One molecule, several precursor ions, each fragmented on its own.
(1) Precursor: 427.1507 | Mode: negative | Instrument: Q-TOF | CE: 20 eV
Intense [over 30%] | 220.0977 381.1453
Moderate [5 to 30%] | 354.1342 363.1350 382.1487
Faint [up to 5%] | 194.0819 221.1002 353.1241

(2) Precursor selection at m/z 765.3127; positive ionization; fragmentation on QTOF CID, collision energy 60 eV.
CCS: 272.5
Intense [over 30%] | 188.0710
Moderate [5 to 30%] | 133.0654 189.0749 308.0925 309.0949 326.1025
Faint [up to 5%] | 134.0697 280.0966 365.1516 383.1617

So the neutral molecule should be 382.1525 from 427.1507 as [M+HCOO]-; 382.1527 from 765.3127 as [2M+H]+.
State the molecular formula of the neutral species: C21H22N2O5
Formula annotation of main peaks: from the [2M+H]+ precursor, 308.0925 C18H14NO4+; 188.0710 C11H10NO2+
Report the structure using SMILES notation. COc1ccc(-c2cnc(COc3cccc(C(=O)NCC(C)O)c3)o2)cc1
